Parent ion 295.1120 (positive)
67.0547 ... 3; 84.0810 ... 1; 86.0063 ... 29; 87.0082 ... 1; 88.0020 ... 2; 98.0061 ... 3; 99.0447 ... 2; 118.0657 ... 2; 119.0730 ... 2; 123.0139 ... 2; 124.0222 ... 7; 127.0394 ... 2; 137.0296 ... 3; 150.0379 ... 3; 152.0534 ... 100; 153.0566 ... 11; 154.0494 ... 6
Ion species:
[M+H]+
Which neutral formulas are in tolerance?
C8H17F3N2O6 (+2.9 ppm), C14H18N2O3S (+3.1 ppm), C11H17ClF2N4O (-4.0 ppm), C8H19N6O2PS (+6.6 ppm); 38 CHNOPSFCl formulas within 10 ppm
Formula:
C14H18N2O3S
For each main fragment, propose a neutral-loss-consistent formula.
152.0534 C8H10NS+; 124.0222 C6H6NS+; 86.0063 C3H4NS+
Sum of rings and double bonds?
7
Report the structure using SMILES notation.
COC(=O)C1CC1C(=O)NC1(c2nccs2)CCCC1
MS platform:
Bruker timsTOF Pro 2
Which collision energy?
40 eV
CCS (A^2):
169.9
